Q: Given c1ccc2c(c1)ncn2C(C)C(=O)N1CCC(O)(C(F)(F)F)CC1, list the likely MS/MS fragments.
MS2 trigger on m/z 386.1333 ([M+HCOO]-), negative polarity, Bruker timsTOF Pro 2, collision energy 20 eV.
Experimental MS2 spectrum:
188.0826	77	C10H10N3O-
270.1250	100	C15H16N3O2-
340.1274	18	C16H17F3N3O2-
386.1336	14
Collision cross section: 181.9
